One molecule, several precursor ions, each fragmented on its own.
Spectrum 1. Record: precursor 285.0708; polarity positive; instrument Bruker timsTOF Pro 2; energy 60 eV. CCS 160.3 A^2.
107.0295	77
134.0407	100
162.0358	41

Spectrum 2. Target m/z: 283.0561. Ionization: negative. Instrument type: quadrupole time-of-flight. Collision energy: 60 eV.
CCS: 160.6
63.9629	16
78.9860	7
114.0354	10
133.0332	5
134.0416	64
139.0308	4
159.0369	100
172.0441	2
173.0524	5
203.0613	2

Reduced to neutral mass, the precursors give 284.0635 from 285.0708 as [M+H]+; 284.0634 from 283.0561 as [M-H]-.
Question: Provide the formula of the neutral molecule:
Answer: C12H13FN2O3S
Question: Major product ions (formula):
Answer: from the [M-H]- precursor, 159.0369 C9H4FN2-, 134.0416 C8H5FN-, 114.0354 C8H4N-, 78.9860 CH3O2S-, 63.9629 O2S-
Question: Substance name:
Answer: 5-fluoro-N-(2-methanesulfonylethyl)-1H-indole-3-carboxamide
Question: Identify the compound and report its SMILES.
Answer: CS(=O)(=O)CCNC(=O)c1c[nH]c2ccc(F)cc12
